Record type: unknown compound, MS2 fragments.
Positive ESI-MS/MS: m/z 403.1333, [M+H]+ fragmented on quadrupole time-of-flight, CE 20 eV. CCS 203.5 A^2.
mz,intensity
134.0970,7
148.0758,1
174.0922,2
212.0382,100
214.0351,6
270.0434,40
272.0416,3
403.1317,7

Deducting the [M+H]+ adduct from the precursor gives 403.1333 - 1.0073 = 402.1260 Da.
Formula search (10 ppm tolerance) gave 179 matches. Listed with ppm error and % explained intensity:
C19H20FN4O3P +0.8 ppm, 100%
C13H22N8O3S2 +1.0 ppm, 100%
C20H22N2O5S +2.7 ppm, 100%
Fragment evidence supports C20H22N2O5S and C13H22N8O3S2 equally; accepted formula C20H22N2O5S at +2.7 ppm with RDBE 11.
Assigned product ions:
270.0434 C11H12NO5S+, loss of C9H11N
212.0382 C9H10NO3S+, loss of C11H13NO2
134.0970 C9H12N+, loss of C11H11NO5S
The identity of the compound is CCNS(=O)(=O)c1ccc(C(=O)OCC(=O)N2CCCc3ccccc32)cc1, formula C20H22N2O5S.
